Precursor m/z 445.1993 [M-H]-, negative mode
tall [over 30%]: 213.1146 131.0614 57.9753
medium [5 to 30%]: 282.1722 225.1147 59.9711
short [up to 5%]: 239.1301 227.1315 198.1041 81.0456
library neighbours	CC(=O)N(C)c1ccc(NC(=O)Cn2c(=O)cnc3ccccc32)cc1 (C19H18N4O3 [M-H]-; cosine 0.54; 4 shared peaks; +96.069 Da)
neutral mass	446.2066
formula	C24H26N6O3
precursor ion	C24H25N6O3-
fragments	225.1147 C13H13N4-, 213.1146 C12H13N4-, 131.0614 C8H7N2-
smiles	Cc1ccc(Nc2nc(C)cc(N3CCN(C(=O)Nc4ccc5c(c4)OCO5)CC3)n2)cc1
name	N-(2H-1,3-BENZODIOXOL-5-YL)-4-{6-METHYL-2-[(4-METHYLPHENYL)AMINO]PYRIMIDIN-4-YL}PIPERAZINE-1-CARBOXAMIDE
instrument	Orbitrap ID-X
collision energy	60% (normalized)
